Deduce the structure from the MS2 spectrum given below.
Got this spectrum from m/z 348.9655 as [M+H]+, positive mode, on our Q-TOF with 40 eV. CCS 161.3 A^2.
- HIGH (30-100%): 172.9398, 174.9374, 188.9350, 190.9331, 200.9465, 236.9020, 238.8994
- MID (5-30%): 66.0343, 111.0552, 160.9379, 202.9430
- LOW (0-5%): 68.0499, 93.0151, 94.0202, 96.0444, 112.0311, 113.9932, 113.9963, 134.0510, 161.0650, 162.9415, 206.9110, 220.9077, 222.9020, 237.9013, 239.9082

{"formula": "C11H10BrFN2O3S", "smiles": "c1(S(=O)(=O)NC(CC#C)C(N)=O)ccc(F)cc1Br"}
